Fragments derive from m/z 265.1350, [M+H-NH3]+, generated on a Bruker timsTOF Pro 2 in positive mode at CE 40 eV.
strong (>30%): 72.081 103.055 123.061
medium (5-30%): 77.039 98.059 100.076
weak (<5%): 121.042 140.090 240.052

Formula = C14H20FN3O2
Smiles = CC(C)(CNC(=O)NCCc1cccc(F)c1)C(N)=O
Name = 3-({[2-(3-fluorophenyl)ethyl]carbamoyl}amino)-2,2-dimethylpropanamide
